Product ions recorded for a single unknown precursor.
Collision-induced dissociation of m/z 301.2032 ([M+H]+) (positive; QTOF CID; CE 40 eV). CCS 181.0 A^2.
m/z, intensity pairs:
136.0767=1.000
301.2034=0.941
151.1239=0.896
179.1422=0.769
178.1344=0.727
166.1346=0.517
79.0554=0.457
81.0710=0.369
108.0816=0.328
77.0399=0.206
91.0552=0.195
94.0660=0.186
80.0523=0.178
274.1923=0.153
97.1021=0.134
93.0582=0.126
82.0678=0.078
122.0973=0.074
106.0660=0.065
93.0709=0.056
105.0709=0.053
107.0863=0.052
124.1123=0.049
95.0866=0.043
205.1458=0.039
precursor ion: C17H25N4O+
formula: C17H24N4O
rdbe: 8
smiles: c1c(C2CCCCCC2)nnn1Cc1noc2c1CCCC2
